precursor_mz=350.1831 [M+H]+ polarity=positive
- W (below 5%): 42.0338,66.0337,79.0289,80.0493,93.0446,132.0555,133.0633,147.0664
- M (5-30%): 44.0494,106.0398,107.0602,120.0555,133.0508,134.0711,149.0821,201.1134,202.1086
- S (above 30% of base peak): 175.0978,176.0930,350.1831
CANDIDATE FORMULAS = C9H20F5N9 (-1.0 ppm), C17H19N9 (-1.5 ppm), C10H25F2N5O6 (-4.2 ppm); 17 CHNOPSFCl formulas within 5 ppm
FORMULA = C17H19N9
RDBE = 13
SMILES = Cc1cc2c(N3CCN(c4ncnc5c4ncn5C)CC3)nccn2n1
INSTRUMENT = Orbitrap ID-X, MSn scans merged into one pseudo-MS2
COLLISION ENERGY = merged NCE 20/30/40/45/60
